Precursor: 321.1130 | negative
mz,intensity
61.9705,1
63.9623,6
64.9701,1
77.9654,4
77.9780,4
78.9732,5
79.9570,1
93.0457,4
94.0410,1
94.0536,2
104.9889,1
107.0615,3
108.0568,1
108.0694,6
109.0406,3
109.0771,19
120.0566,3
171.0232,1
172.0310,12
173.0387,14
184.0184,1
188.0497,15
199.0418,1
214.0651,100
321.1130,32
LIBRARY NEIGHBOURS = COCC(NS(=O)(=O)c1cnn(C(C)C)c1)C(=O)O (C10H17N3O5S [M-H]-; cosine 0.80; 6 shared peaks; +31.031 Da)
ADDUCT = [M-H]-
NEUTRAL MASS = 322.1212
FORMULA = C13H18N6O2S
PRECURSOR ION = C13H17N6O2S-
SMILES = Cc1nn(C)c(C)c1S(=O)(=O)NC1CN(c2cnccn2)C1
INSTRUMENT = Orbitrap ID-X, MSn scans merged into one pseudo-MS2
COLLISION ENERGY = NCE 20/30/40/60 merged
